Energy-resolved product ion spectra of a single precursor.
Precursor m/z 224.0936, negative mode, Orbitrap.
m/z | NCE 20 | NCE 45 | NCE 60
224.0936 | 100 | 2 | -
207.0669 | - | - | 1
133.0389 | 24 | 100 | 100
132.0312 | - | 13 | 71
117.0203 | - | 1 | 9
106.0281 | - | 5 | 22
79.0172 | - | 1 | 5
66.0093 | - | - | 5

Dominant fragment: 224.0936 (C12H10N5-) at low energy, 133.0389 (C5H3N5-) at high energy.
What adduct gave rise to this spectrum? [M-H]-
Annotate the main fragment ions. 133.0389 C5H3N5-; 132.0312 C5H2N5-
Formula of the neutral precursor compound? C12H11N5
Compound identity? 6-Benzylaminopurine
Resolved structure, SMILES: c12ncnc(NCc3ccccc3)c1[nH]cn2
